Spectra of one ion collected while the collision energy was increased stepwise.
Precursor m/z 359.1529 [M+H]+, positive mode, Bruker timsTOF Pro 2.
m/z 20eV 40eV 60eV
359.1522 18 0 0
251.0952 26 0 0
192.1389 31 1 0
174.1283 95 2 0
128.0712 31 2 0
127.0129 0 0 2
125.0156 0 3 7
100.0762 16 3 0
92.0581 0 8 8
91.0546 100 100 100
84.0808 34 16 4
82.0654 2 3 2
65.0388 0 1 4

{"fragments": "251.0952 C13H16ClN2O+, 192.1389 C12H18NO+, 174.1283 C12H16N+, 128.0712 C6H10NO2+, 100.0762 C5H10NO+, 91.0546 C7H7+, 84.0808 C5H10N+", "formula": "C20H23ClN2O2", "smiles": "O=C(NCc1cccc(Cl)c1)N1CCC(OCc2ccccc2)CC1"}
